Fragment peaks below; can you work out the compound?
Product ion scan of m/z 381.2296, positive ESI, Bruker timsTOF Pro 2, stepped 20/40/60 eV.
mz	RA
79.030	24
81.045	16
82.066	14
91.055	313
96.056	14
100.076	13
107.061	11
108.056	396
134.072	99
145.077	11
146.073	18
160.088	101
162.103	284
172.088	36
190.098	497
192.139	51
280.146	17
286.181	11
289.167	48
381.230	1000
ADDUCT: [M+H]+
FORMULA: C22H28N4O2
SMILES: O=C(C1CCN(c2cnccn2)CC1)N1CCC(COCc2ccccc2)C1
